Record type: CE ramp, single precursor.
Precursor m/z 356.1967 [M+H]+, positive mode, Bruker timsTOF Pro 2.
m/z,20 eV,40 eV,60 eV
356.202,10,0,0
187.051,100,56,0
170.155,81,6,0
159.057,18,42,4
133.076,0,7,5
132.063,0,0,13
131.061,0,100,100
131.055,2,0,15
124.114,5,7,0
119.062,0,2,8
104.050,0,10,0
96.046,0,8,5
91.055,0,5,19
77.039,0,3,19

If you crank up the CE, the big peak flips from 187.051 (C10H7N2O2+) to 131.061 (C8H7N2+).
Fragments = 187.051 C10H7N2O2+, 170.155 C10H20NO+, 159.057 C9H7N2O+, 131.061 C8H7N2+, 91.055 C7H7+, 77.039 C6H5+
Formula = C20H25N3O3
Smiles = CCOC1CC(N(C)C(=O)Cn2c(=O)cnc3ccccc32)C12CCC2
